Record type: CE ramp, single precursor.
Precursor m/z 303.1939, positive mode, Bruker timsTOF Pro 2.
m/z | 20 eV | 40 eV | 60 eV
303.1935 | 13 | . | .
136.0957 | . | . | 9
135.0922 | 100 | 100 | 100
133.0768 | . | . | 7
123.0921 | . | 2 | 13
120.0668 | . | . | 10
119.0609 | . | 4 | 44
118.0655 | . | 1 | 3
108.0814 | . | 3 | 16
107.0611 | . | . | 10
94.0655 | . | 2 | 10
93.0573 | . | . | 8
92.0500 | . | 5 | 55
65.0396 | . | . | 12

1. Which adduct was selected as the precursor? [M+H]+
2. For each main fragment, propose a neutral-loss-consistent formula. 135.0922 C8H11N2+, 123.0921 C7H11N2+, 119.0609 C7H7N2+, 92.0500 C6H6N+, 65.0396 C5H5+
3. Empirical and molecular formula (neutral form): C15H22N6O
4. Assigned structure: CN(C)c1ccncc1CNCC1CCC(c2ncn[nH]2)O1
5. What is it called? N,N-dimethyl-3-[({[(2R,5S)-5-(1H-1,2,4-triazol-5-yl)oxolan-2-yl]methyl}amino)methyl]pyridin-4-amine
